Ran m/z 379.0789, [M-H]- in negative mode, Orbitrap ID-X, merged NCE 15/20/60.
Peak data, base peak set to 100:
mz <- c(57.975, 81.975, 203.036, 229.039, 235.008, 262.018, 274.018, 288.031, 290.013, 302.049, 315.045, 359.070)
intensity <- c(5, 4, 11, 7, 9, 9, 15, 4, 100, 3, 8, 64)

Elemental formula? C18H13FN6OS
What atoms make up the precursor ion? C18H12FN6OS-
Class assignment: Aminothiophenes
Output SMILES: N#Cc1ccc(-c2c(-c3ncn[nH]3)sc(N3CCOCC3)c2C#N)c(F)c1
